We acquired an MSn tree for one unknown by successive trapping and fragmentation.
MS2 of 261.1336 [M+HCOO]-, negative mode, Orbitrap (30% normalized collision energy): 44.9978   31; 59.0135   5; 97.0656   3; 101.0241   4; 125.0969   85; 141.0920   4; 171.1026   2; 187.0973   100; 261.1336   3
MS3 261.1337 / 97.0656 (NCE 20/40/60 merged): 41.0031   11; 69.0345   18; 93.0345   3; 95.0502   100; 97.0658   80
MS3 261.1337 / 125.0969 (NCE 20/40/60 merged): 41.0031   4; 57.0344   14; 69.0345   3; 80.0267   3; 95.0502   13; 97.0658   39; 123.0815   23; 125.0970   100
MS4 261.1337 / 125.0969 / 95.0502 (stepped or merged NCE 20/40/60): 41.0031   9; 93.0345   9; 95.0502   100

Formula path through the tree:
C12H21O6-, minus C6H12O5 gives C6H9O-
C12H21O6-, minus C4H8O5 gives C8H13O-, minus C2H6 gives C6H7O-
Q: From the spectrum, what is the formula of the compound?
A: C11H20O4
Q: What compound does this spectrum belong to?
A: 3-(1-hydroxyhexyl)-5-(hydroxymethyl)oxolan-2-one
Q: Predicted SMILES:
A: CCCCCC(O)C1CC(CO)OC1=O
